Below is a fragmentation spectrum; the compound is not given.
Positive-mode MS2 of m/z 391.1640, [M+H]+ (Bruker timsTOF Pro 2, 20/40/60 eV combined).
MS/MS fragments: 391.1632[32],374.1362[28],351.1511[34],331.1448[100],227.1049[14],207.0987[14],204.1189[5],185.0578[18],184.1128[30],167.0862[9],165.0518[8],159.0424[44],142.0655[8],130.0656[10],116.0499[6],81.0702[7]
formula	C21H21F3N2O2
smiles	NC(=O)c1cccc(NC(=O)C2(c3cccc(C(F)(F)F)c3)CCCCC2)c1
